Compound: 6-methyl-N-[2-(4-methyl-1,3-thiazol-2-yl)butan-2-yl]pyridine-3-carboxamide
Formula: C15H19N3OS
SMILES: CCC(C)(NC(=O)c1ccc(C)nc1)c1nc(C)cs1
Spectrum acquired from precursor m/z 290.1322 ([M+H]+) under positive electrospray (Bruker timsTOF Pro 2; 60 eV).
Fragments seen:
139.045 999 C7H9NS+
113.030 699
112.022 470
138.038 466 C7H8NS+
154.069 404 C8H12NS+
126.038 138 C6H8NS+
92.050 133 C6H6N+
100.022 117 C4H6NS+
70.995 112
72.003 96
73.011 66
82.065 57 C5H8N+
124.022 49 C6H6NS+
85.011 40
94.066 36 C6H8N+
152.055 34 C8H10NS+
137.071 32 C7H9N2O+
120.044 26 C7H6NO+
127.046 26 C6H9NS+
137.029 25 C7H7NS+
Collision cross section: 170.1
